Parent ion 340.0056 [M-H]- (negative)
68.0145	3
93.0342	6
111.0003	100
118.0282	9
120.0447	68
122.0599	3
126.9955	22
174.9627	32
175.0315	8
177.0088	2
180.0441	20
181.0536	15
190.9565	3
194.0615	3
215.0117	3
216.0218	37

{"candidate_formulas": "C14H12ClNO5S (+1.2 ppm), C17H9Cl2N3O (+1.8 ppm), C13H13ClN3O2PS (-7.6 ppm), C17H8FNO4S (-8.6 ppm); 108 CHNOPSFCl formulas within 10 ppm", "formula": "C14H12ClNO5S", "precursor_ion": "C14H11ClNO5S-", "fragments": "174.9627 C6H4ClO2S-; 120.0447 C7H6NO-; 111.0003 C6H4Cl-", "smiles": "CN(c1cccc(O)c1)S(=O)(=O)c1ccc(C(=O)O)c(Cl)c1", "instrument": "Bruker timsTOF Pro 2", "collision_energy": "60 eV", "ccs": "164.0"}
